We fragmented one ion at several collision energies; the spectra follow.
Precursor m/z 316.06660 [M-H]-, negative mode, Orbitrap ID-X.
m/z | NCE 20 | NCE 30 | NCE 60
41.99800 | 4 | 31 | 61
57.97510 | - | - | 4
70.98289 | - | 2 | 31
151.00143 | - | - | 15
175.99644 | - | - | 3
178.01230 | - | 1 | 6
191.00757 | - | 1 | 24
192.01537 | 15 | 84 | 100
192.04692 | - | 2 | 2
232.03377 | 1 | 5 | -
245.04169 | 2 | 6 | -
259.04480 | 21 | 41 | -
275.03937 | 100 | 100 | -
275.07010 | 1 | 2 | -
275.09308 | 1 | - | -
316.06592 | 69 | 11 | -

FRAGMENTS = 192.01537 C9H5FN2S-, 191.00757 C9H4FN2S-
FORMULA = C14H12FN5OS
CLASS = Thiazoles
SMILES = Fc1ccc(-c2csc(NN=C(C)c3nonc3C)n2)cc1
